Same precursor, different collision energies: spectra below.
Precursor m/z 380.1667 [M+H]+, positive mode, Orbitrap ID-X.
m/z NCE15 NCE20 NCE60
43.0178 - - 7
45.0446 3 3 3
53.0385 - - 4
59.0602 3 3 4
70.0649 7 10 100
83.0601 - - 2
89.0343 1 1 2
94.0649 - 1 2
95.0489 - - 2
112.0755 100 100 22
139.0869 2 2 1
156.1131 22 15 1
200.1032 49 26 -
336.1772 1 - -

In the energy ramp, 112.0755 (C6H10NO+) starts as the base peak and 70.0649 (C4H8N+) ends as it.
Fragments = 200.1032 C8H14N3O3+, 156.1131 C7H14N3O+, 112.0755 C6H10NO+, 70.0649 C4H8N+
Formula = C14H25N3O9
Class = Organic oxygen compounds > Organooxygen compounds > Carbohydrates and carbohydrate conjugates
Smiles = CC1OC(OC2C(O)C(O)C(O)C(O)C2O)C(N)CC1N=C(N)C(=O)O
Name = Kasuminl
Main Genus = Streptomyces
